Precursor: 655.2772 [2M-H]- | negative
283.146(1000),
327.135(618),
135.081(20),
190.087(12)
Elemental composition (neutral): C18H20N2O4. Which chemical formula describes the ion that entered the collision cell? C36H39N4O8-. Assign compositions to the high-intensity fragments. 327.135 C18H19N2O4-, 283.146 C17H19N2O2-. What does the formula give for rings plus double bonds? 10. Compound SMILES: COc1cccc(C(C)(C)CNC(=O)c2cccc(C(=O)O)n2)c1. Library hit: 6-{[2-(3-methoxyphenyl)-2-methylpropyl]carbamoyl}pyridine-2-carboxylic acid. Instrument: Bruker timsTOF Pro 2. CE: 40 eV. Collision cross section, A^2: 253.7.
